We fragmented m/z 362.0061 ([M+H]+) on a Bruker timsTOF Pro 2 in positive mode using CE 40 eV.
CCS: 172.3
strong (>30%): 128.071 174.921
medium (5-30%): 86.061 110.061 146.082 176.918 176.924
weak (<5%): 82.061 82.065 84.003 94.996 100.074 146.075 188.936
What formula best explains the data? C13H16BrNO4S
Annotation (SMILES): O=C(O)CC1CN(C(=O)CCc2cc(Br)cs2)CCO1
